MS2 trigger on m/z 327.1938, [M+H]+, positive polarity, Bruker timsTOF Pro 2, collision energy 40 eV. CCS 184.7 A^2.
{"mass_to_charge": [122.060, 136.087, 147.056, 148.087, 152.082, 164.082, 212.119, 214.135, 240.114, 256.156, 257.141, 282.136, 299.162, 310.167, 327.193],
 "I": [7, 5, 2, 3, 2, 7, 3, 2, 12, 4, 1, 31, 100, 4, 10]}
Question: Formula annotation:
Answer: C17H22N6O
Question: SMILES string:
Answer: Cc1cc(N2CCC(c3cc(O)nc(N)n3)C2)nc(C2CCC2)n1
